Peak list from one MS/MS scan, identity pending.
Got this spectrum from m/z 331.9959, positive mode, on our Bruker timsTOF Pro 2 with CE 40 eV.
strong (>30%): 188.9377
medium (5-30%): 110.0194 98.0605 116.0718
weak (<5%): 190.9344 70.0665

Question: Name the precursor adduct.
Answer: [M+H]+
Question: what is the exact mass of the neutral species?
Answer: 330.9878
Question: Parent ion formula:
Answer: C12H15BrNO3S+
Question: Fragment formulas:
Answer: 188.9377 C6H6BrS+, 116.0718 C5H10NO2+, 110.0194 C6H6S+, 98.0605 C5H8NO+
Question: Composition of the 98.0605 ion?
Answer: C5H8NO+
Question: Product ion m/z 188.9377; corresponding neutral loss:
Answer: C6H9NO3
Question: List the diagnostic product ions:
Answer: 70.0665 = pyrrolinium (proline/pyrrolidine immonium)
Question: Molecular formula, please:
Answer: C12H14BrNO3S
Question: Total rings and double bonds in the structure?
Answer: 6
Question: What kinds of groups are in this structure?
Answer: carboxylic acid, amide, pyrrolidine, thiophene, aryl bromide
Question: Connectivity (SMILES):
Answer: CC(C(=O)N1CCC(C(=O)O)C1)c1ccc(Br)s1
